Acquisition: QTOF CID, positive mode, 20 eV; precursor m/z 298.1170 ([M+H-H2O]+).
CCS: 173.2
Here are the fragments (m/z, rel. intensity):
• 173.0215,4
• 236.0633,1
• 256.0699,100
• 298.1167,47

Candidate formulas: C14H16F3N3O2 (+2.6 ppm), C19H19ClFN (+4.1 ppm), C10H23Cl2N5O2 (-8.2 ppm); 43 CHNOPSFCl formulas within 10 ppm
Formula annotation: C14H16F3N3O2
Formula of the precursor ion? C14H15F3N3O+
Compound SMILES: C1(=O)NCCN(C(=O)NCC)C1c1ccccc1C(F)(F)F
